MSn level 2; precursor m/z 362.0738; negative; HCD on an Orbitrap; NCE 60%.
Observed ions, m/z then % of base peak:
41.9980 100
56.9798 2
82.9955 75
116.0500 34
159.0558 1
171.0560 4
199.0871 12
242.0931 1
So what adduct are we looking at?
[M+Cl]-
Uncharged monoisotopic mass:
327.1041
Formulas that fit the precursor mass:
C9H19ClFN7OS (-0.1 ppm), C17H17N3O2S (+0.8 ppm), C12H18ClN7S (+3.4 ppm), C12H12F3N7O (-3.5 ppm), C11H20Cl2FN5O (+4.6 ppm); 28 CHNOPSFCl formulas within 5 ppm
Which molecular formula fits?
C17H17N3O2S
What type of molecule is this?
Indoles and derivatives / Indolecarboxylic acids and derivatives
Which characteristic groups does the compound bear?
amide, benzene ring, indole, thiophene
Structure, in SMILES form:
O=C(NCCCNC(=O)c1cccs1)c1cc2ccccc2[nH]1
